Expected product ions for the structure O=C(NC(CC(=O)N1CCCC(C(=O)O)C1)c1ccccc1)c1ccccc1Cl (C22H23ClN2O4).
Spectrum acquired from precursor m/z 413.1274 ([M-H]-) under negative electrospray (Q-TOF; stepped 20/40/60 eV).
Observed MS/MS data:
INTENSE (30-100%): 128.072 258.114 413.128 | MODERATE (5-30%): 154.007 214.124 369.138 | FAINT (0-5%): 103.055 146.060
